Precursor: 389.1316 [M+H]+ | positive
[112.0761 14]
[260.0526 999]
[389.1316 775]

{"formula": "C20H18F2N2O4", "groups": "carboxylic acid, amide, benzene ring, piperidine, aryl fluoride", "smiles": "O=C(Nc1ccc(C(=O)N2CCC(C(=O)O)CC2)cc1)c1cc(F)ccc1F", "instrument": "Bruker timsTOF Pro 2", "collision_energy": "20 eV", "ccs": "197.7"}
